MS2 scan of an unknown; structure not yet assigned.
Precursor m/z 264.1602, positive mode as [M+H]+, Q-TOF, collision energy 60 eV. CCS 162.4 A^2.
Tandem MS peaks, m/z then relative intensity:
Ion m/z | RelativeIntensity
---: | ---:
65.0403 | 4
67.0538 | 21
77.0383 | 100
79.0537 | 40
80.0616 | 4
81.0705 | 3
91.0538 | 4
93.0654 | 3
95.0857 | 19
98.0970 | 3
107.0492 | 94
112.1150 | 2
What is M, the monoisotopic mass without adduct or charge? 263.1521. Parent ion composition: C15H22NO3+. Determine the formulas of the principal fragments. 107.0492 C7H7O+; 79.0537 C6H7+; 77.0383 C6H5+. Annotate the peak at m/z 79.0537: C6H7+. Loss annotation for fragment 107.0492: C8H15NO2. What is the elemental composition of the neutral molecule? C15H21NO3. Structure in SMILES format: O=C(Cc1ccccc1O)NCC1CCCCC1O.
